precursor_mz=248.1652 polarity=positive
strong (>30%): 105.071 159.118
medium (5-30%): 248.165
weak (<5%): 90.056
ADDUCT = [M+H]+
CANDIDATE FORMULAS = C8H21N7S (0.0 ppm), C12H22FNO3 (-1.8 ppm), C15H21NO2 (+2.8 ppm), C10H22ClN5 (+6.3 ppm), C8H18FN7O (+9.1 ppm)
FORMULA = C15H21NO2
FRAGMENTS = 159.118 C12H15+, 105.071 C8H9+, 90.056 C3H8NO2+
GROUPS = carboxylic acid, tertiary amine, benzene ring
SMILES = CN(CC(=O)O)C1CCCC1c1ccc(C)cc1
INSTRUMENT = Bruker timsTOF Pro 2
COLLISION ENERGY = 20 eV
CCS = 155.3
